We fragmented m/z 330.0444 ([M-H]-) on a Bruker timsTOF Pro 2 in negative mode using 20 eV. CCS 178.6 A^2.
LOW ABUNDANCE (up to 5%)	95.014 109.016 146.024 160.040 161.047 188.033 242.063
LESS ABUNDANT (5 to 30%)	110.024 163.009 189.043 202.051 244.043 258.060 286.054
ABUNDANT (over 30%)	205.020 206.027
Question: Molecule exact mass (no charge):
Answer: 331.0514
Question: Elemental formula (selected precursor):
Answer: C16H12NO5S-
Question: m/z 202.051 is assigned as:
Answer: C11H8NO3-
Question: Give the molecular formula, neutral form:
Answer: C16H13NO5S
Question: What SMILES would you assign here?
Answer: O=C(O)c1ccc(C(=O)N(Cc2ccco2)Cc2cccs2)o1
